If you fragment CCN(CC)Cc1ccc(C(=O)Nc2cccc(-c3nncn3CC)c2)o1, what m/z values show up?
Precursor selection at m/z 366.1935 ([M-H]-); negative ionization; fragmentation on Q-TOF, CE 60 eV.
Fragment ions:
69.0445	7
83.0510	6 <C5H7O->
108.0444	5 <C6H6NO->
117.0461	6 <C7H5N2->
131.0615	6 <C8H7N2->
142.0425	6 <C8H4N3->
150.0993	6
152.1086	49 <C9H14NO->
159.0682	11 <C8H7N4->
167.0590	4
183.0681	6 <C10H7N4->
185.0468	100 <C9H5N4O->
208.0732	5
208.0902	5
CCS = 200.1
